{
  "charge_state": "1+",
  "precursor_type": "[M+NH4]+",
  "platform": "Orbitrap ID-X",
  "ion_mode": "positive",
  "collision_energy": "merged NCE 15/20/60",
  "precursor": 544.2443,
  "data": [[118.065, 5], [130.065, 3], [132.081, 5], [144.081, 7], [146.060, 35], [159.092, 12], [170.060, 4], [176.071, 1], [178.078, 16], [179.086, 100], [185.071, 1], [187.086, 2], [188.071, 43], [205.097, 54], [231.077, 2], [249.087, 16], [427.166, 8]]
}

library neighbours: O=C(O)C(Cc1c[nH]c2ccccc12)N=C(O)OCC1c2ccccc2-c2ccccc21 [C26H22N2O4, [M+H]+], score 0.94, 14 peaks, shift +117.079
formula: C31H30N2O6
fragments: 205.097 C11H13N2O2+; 188.071 C11H10NO2+; 179.086 C14H11+
diagnostic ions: 159.092 = tryptophan immonium
class: Fluorenes
name: Fmoc-D-Trp(Boc)-OH
smiles: C(=O)(NC(Cc1cn(C(=O)OC(C)(C)C)c2ccccc12)C(=O)O)OCC1c2ccccc2-c2ccccc21
